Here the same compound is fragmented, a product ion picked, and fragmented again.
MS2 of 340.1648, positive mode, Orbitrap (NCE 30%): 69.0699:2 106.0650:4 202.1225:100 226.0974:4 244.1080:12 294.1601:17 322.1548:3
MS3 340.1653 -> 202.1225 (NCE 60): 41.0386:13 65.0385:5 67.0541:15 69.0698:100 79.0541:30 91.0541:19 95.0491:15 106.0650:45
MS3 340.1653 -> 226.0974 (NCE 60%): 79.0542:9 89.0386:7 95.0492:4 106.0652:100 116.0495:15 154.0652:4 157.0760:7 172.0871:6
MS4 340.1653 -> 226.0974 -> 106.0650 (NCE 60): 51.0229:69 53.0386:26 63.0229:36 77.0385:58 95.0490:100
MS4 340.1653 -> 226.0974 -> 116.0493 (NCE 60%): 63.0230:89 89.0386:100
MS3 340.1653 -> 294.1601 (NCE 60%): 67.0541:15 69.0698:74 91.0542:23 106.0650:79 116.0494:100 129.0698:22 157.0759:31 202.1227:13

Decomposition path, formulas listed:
C19H22N3O3+ -(C6H6N2O2)-> C13H16NO+
C19H22N3O3+ -(C6H10O2)-> C13H12N3O+ -(C6H4N2O)-> C7H8N+
C19H22N3O3+ -(C6H10O2)-> C13H12N3O+ -(C5H6N2O)-> C8H6N+
C19H22N3O3+ -(CH2O2)-> C18H20N3O+
Question: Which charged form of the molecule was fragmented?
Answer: [M+H]+
Question: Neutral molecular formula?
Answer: C19H21N3O3
Question: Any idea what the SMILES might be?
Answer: O=C(O)c1cccc(NCc2cccc(NC(=O)C3CCCC3)c2)n1
